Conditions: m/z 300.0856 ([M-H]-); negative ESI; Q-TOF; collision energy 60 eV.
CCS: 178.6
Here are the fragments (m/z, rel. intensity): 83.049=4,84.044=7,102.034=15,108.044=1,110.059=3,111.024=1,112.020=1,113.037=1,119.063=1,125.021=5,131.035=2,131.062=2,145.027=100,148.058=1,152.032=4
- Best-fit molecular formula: C14H14F3NO3
- Report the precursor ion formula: C14H13F3NO3-
- Fragment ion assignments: 152.032 C8H4F2N-, 145.027 C7H4F3-, 84.044 C4H6NO-, 83.049 C5H7O-
- What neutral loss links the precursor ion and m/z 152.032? C6H9FO3
- Deduced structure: CC(NC(=O)C1CC1C(=O)O)c1ccc(C(F)(F)F)cc1
